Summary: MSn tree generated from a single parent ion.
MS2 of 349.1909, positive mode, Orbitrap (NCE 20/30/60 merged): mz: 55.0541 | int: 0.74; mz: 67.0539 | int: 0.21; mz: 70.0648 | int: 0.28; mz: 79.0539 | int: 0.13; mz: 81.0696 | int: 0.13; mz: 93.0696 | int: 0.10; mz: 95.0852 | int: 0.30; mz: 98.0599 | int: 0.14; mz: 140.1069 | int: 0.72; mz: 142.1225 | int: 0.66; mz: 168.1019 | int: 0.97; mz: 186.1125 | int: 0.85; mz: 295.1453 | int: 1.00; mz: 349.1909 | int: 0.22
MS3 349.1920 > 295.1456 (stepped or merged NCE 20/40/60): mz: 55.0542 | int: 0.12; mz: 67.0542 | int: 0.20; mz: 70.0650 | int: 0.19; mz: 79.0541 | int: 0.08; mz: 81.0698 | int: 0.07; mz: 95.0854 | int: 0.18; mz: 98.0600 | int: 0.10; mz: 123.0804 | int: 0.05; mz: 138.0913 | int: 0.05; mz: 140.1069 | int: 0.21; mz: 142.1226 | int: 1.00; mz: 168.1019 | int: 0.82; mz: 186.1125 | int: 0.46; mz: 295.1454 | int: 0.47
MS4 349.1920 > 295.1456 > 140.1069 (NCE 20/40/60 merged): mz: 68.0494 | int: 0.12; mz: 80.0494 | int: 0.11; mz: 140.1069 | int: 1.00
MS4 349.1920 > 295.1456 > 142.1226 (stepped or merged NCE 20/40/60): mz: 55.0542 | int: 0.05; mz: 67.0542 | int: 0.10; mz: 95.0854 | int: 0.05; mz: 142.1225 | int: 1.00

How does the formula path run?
C19H26FN2O3+ -(C4H6)-> C15H20FN2O3+ -(C7H6FNO2)-> C8H14NO+
C19H26FN2O3+ -(C4H6)-> C15H20FN2O3+ -(C7H4FNO2)-> C8H16NO+
Q: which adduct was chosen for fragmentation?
[M+H]+
Assigned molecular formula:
C19H25FN2O3
What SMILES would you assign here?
O=C(Nc1cc(F)ccc1OCC1CC1)N1CCC(C2CCOC2)C1
